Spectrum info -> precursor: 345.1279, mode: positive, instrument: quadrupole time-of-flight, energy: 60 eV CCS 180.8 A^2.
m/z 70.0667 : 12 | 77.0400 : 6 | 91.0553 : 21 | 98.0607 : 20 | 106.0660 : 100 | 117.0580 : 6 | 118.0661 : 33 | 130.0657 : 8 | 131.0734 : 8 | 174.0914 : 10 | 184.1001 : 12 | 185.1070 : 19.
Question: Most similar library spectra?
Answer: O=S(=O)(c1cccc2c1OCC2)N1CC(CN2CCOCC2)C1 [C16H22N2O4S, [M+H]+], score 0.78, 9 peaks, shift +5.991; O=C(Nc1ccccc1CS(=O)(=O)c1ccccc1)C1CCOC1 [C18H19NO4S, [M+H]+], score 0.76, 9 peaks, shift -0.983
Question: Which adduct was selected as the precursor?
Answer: [M+H]+
Question: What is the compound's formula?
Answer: C18H20N2O3S
Question: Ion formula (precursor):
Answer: C18H21N2O3S+
Question: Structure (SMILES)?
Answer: O=C(Nc1ccccc1CS(=O)(=O)c1ccccc1)C1CCNC1
